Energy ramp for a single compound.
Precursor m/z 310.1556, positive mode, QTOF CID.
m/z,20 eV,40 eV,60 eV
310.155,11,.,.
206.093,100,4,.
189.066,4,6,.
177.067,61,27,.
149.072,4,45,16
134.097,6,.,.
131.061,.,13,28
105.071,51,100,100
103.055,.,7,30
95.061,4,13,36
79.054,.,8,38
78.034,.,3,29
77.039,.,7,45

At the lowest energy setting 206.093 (C10H12N3O2+) is the base peak; at the highest, 105.071 (C8H9+) is.
ADDUCT: [M+H]+
FRAGMENTS: 206.093 C10H12N3O2+; 177.067 C9H9N2O2+; 149.072 C8H9N2O+; 131.061 C8H7N2+; 105.071 C8H9+; 103.055 C8H7+; 95.061 C5H7N2+; 79.054 C6H7+
FORMULA: C18H19N3O2
SMILES: O=C(Nc1ccccn1)C1CC(=O)N(C(C)c2ccccc2)C1
